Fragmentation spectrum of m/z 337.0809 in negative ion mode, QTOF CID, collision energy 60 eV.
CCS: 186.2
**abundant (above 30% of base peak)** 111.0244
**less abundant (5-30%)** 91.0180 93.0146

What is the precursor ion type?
[M-H]-
Mass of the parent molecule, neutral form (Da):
338.0878
Formulas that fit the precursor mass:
C16H13F3N2O3 (+1.0 ppm), C17H20FO2PS (-7.1 ppm), C12H9F3N8O (+9.0 ppm); 100 CHNOPSFCl formulas within 10 ppm
Which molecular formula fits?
C16H13F3N2O3
DBE:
10
What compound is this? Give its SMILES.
O=C(Nc1cnc2c(c1)COCC2)c1c(F)cccc1OC(F)F
